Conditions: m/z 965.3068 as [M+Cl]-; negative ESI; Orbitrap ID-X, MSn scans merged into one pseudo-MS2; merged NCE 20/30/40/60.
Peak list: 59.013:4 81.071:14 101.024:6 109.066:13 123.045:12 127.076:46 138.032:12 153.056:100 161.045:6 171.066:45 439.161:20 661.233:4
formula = C42H58O23
smiles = O1C(COC(C)=O)C(O)C(O)C(O)C1OC(CC(=O)OCc1ccc(OC2OC(CO)C(O)C(O)C2O)cc1)(CC(C)C)C(=O)OCc1ccc(OC2OC(CO)C(O)C(O)C2O)cc1
name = Gymnoside III
reported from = Gymnadenia conopsea
